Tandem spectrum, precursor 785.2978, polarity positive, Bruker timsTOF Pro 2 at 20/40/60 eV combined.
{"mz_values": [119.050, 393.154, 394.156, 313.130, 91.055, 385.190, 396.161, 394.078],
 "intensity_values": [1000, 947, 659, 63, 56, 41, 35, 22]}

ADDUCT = [2M+H]+
FORMULA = C19H19F3N4O2
SMILES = c1ccc(C(=O)NC2CCN(C(=O)c3cnc(C(F)(F)F)nc3)CC2)c(C)c1
